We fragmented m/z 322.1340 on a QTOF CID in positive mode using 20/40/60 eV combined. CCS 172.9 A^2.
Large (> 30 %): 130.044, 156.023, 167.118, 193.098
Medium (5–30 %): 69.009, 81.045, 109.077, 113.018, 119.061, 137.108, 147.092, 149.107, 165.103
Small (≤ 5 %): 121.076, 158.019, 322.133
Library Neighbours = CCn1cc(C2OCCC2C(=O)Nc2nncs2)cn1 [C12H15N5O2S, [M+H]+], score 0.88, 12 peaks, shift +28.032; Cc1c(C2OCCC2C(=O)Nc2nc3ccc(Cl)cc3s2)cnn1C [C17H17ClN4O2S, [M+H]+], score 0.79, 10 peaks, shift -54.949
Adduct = [M+H]+
Candidate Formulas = C12H13F2N9 (+1.6 ppm), C14H19N5O2S (+2.4 ppm), C10H19N5O7 (-5.4 ppm), C16H17F2N3O2 (-6.7 ppm), C11H21Cl2N7 (+9.9 ppm); 46 CHNOPSFCl formulas within 10 ppm
Formula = C14H19N5O2S
Precursor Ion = C14H20N5O2S+
Smiles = C1(c2cnn(CC)c2)OCCC1C(=O)Nc1nnc(CC)s1
